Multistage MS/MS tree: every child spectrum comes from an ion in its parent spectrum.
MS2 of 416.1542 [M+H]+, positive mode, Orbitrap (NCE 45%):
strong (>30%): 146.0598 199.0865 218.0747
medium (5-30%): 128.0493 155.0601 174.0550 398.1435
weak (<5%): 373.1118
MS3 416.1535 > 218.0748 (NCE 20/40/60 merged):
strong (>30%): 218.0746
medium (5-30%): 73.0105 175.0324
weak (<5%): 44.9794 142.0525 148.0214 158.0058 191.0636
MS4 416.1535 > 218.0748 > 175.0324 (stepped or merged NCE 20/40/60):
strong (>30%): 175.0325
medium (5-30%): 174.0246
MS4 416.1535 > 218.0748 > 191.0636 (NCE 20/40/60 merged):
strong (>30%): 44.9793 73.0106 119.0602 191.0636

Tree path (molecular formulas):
C23H22N5OS+ -(C12H10N2O)-> C11H12N3S+ -(C2H5N)-> C9H7N2S+
C23H22N5OS+ -(C12H10N2O)-> C11H12N3S+ -(CHN)-> C10H11N2S+
{"formula": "C23H21N5OS", "smiles": "n1cc(-c2nc(C)cs2)ccc1N1CCN(C(=O)c2ccc3ccccc3n2)CC1", "name": "2-{4-[5-(4-METHYL-1,3-THIAZOL-2-YL)PYRIDIN-2-YL]PIPERAZINE-1-CARBONYL}QUINOLINE"}
